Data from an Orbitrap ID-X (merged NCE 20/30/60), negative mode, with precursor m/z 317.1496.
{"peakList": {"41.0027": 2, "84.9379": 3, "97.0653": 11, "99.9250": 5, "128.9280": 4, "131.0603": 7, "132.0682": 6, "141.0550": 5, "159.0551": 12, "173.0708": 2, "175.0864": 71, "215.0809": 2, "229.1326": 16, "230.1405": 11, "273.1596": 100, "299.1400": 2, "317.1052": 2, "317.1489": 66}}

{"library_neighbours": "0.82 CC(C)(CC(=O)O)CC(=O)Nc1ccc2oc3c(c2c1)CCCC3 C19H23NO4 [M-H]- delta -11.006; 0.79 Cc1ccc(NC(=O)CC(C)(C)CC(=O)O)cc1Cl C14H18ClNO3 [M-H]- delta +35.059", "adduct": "[M-H]-", "candidate_formulas": "C7H24Cl2N10 (+2.0 ppm), C17H25ClF2O (+2.1 ppm), C17H22N2O4 (-3.4 ppm); 17 CHNOPSFCl formulas within 5 ppm", "formula": "C17H22N2O4", "fragments": "273.1596 C16H21N2O2-; 175.0864 C10H11N2O-; 159.0551 C9H7N2O-", "class": "Organoheterocyclic compounds / Indoles and derivatives", "name": "5-[(1-acetyl-2,3-dihydro-1H-indol-5-yl)amino]-3,3-dimethyl-5-oxopentanoic acid", "smiles": "C(=O)(O)CC(C)(C)CC(=O)Nc1ccc2c(c1)CCN2C(C)=O"}
